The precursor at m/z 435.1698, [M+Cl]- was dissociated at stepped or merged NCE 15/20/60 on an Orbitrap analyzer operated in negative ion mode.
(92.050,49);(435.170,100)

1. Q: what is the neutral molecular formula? C23H24N6O
2. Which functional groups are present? urea, benzene ring, pyridine, pyrrolidine, pyrimidine
3. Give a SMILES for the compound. O=C(Nc1ccccc1)N1CCC(Nc2nc(-c3cccnc3)nc3c2CCC3)C1
